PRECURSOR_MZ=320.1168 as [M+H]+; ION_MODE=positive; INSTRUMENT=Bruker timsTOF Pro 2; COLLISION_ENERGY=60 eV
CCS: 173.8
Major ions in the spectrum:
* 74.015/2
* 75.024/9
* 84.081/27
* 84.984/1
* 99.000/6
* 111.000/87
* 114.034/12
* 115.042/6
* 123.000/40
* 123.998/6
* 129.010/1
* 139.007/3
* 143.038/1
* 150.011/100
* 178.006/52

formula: C16H18ClN3O2
smiles: CNC1CCCN(C(=O)c2conc2-c2ccc(Cl)cc2)C1
